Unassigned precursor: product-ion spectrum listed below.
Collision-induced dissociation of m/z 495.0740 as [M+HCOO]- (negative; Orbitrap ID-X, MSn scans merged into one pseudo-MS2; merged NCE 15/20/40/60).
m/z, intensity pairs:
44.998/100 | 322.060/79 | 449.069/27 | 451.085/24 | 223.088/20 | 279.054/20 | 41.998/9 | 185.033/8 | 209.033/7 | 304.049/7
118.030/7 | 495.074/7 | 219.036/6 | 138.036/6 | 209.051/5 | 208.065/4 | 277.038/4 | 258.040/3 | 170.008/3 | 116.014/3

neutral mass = 450.0774
fragments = 451.085 C20H15F4N4O2S-, 449.069 C20H13F4N4O2S-, 185.033 C8H4F3N2-, 118.030 C7H4NO-, 41.998 CNO-
neutral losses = CH2O2 (formic acid from the adduct) to 449.069
diagnostic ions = 41.998 = cyanate
formula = C20H14F4N4O2S
smiles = CC1(C)C(=O)N(c2ccc(C#N)c(C(F)(F)F)c2)C(=S)N1c1ccc(C(N)=O)c(F)c1
name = N-desmethyl enzalutamide
